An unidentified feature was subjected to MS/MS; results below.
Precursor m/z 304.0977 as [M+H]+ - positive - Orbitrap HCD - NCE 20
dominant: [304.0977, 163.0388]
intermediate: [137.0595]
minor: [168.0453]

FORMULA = C16H14FNO4
GROUPS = amide, methoxy, benzene ring, aryl fluoride
SMILES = COc1cc(NC(=O)c2cccc3c2OCCO3)ccc1F
